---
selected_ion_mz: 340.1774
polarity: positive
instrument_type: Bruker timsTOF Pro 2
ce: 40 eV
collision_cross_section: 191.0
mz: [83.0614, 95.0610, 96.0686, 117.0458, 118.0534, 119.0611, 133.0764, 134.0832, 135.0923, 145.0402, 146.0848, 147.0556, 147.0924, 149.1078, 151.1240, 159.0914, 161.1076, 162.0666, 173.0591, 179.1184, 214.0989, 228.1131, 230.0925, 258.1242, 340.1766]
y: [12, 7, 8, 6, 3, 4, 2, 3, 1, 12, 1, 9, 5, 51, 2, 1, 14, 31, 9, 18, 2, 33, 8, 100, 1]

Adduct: [M+H]+
Formula: C18H21N5O2
Fragments: 258.1242 C14H16N3O2+; 228.1131 C13H14N3O+; 179.1184 C10H15N2O+; 162.0666 C8H8N3O+; 149.1078 C9H13N2+
Name: N-[(1-methyl-1H-imidazol-2-yl)(oxan-4-yl)methyl]imidazo[1,2-a]pyridine-6-carboxamide
Smiles: n12ccnc1ccc(C(=O)NC(c1nccn1C)C1CCOCC1)c2
